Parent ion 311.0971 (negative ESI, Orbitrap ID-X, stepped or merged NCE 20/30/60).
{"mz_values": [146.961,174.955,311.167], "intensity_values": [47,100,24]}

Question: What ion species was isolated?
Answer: [M-H]-
Question: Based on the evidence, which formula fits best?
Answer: C16H16N4OS
